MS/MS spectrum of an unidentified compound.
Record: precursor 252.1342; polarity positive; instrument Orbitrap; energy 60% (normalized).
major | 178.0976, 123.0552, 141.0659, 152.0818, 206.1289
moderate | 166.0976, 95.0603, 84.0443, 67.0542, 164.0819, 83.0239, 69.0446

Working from [M+H]+: M = 252.1342 - 1.0073 = 251.1269 Da.
Within 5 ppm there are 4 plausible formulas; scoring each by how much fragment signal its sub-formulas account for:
C12H17N3O3 -0.3 ppm, 100%
C10H19F2N3S +0.6 ppm, 12%
C7H18ClN7O +3.1 ppm, 45%
C9H18FN3O4 -4.8 ppm, 11%
A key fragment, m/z 206.1289, matches C11H16N3O+ derived from C12H17N3O3 and has no counterpart in C7H18ClN7O.
Taking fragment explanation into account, C12H17N3O3 ranks highest (-0.3 ppm; RDBE 6).
Breaking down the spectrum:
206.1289 C11H16N3O+, loss of formic acid (or H2O + CO) (CH2O2)
178.0976 C9H12N3O+, loss of C3H6O2 (methyl acetate or propionic acid)
166.0976 C8H12N3O+, loss of C4H6O2
152.0818 C7H10N3O+, loss of C5H8O2
123.0552 C6H7N2O+, loss of C6H11NO2
95.0603 C5H7N2+, loss of C7H11NO3
84.0443 C4H6NO+, loss of C8H12N2O2
Likely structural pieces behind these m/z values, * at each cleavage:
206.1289 *C1CCCN(c2nc(C)cc(OC)n2)C1
123.0552 *c1nc(C)cc(OC)n1
95.0603 *c1cc(C)nc(*)n1
Taken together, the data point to COc1cc(C)nc(N2CCCC(C(=O)O)C2)n1 (C12H17N3O3).
